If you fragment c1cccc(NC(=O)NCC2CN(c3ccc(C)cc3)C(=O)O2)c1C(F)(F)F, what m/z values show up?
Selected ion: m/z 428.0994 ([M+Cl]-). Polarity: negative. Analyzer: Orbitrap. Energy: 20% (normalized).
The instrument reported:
+++, over 30% | 348.132,160.037,187.087
++, 5 to 30% | 392.122,41.998
